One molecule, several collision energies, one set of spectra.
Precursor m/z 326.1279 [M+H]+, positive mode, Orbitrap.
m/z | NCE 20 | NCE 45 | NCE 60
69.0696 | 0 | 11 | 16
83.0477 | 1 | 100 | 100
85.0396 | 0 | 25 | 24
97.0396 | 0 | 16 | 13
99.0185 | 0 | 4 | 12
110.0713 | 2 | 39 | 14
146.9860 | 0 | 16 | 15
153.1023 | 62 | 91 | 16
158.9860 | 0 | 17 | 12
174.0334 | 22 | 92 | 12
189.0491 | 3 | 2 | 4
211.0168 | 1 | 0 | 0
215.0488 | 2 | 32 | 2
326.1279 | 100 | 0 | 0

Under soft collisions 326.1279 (C13H20N5O3S+) leads; under hard collisions 83.0477 (C3H5N3+) leads.
Fragments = 215.0488 C8H11N2O3S+, 174.0334 C5H8N3O2S+, 158.9860 C4H3N2O3S+, 153.1023 C8H13N2O+, 146.9860 C3H3N2O3S+, 110.0713 C5H8N3+, 97.0396 C4H5N2O+, 83.0477 C3H5N3+
Formula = C13H19N5O3S
Smiles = CCn1nccc1NS(=O)(=O)c1cnn2c1OCC(C)(C)C2
